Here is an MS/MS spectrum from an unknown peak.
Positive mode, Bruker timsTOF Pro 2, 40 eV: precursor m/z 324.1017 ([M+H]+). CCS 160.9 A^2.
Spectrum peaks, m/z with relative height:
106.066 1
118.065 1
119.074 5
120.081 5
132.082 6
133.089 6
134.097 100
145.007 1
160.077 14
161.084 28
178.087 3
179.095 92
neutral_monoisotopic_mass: 323.0940. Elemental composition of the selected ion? C14H18N3O4S+. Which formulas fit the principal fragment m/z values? 179.095 C10H13NO2+; 161.084 C10H11NO+; 134.097 C9H12N+. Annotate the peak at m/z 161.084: C10H11NO+. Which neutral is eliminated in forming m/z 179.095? C4H5N2O2S. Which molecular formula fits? C14H17N3O4S. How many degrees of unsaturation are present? 8. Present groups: carboxylic acid, aniline nitrogen, sulfonamide, benzene ring, pyrazole. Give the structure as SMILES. CN(c1cccc(CCC(=O)O)c1)S(=O)(=O)c1ccn(C)n1. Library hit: 3-[3-(N-methyl-1-methyl-1H-pyrazole-3-sulfonamido)phenyl]propanoic acid.
